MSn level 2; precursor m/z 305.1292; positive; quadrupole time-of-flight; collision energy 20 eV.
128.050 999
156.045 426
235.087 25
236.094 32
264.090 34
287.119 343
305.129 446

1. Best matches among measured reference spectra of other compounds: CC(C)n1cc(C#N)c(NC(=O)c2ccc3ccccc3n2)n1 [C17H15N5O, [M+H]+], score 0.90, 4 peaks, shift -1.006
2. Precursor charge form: [M+H]+
3. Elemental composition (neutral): C19H16N2O2
4. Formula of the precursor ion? C19H17N2O2+
5. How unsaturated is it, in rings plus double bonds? 13
6. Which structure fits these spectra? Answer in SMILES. C=CCOc1cccc(NC(=O)c2nccc3ccccc23)c1
7. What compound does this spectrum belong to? N-[3-(prop-2-en-1-yloxy)phenyl]isoquinoline-1-carboxamide
